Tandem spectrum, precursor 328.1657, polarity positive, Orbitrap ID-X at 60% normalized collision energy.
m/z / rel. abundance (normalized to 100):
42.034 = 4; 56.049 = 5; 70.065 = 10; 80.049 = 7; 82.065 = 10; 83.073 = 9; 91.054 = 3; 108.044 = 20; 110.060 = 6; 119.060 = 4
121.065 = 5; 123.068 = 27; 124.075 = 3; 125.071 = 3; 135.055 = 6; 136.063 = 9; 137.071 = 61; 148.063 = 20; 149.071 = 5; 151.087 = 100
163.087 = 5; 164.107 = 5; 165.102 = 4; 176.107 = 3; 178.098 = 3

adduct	[M+H]+
neutral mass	327.1583
formula	C18H21N3O3
smiles	COc1cc(N2CCN(CCOc3ccccc3)CC2=O)ccn1
